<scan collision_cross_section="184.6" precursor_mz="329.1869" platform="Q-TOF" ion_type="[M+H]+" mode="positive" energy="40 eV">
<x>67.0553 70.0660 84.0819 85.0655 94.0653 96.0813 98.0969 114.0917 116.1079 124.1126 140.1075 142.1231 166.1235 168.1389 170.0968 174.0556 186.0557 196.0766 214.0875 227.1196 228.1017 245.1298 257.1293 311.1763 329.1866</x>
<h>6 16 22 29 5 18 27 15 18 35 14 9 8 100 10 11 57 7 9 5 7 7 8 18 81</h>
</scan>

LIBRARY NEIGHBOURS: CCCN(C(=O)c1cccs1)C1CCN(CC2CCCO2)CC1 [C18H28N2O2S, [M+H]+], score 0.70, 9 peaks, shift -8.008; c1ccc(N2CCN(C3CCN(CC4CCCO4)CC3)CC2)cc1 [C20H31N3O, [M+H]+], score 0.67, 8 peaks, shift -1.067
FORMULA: C19H24N2O3
DIAGNOSTIC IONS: 84.0819 = tetrahydropyridinium (piperidine type)
SMILES: O=C(O)c1ccc2[nH]cc(C3CCN(CC4CCCO4)CC3)c2c1
